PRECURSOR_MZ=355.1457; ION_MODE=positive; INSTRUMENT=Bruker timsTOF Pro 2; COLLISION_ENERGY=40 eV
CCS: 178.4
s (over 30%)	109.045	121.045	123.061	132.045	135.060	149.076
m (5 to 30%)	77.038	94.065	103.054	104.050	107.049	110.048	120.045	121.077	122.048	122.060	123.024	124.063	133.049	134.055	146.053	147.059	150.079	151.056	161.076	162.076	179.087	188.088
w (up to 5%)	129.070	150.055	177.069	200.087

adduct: [M+H]+
formula: C20H19FN2O3
smiles: Fc1ccc(C2(c3nc(COc4ccccc4)no3)CCOCC2)cc1
